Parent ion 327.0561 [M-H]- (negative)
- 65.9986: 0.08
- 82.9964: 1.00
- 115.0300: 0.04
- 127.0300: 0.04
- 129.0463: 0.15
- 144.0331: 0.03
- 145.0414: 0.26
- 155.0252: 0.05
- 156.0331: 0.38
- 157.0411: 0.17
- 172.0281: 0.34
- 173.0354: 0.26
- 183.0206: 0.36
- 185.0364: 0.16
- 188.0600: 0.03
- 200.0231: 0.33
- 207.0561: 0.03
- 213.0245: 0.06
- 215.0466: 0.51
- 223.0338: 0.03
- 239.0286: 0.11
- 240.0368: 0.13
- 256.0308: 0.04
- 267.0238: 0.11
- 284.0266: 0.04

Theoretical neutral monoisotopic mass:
328.0630
Neutral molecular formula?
C15H12N4O3S
Canonical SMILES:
COC(=O)c1cn(-c2cccc(NC(=O)c3cccs3)c2)nn1
Which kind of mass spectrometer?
Bruker timsTOF Pro 2
Which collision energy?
40 eV
CCS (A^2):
179.5
